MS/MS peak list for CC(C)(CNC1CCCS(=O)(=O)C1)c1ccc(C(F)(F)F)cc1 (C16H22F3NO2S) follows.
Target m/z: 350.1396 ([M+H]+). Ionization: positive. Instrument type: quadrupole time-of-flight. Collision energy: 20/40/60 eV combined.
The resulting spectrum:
# low [up to 5%]
153.052, 173.058, 201.089
# mid [5 to 30%]
109.045, 133.036, 150.059
# high [over 30%]
159.042, 350.141
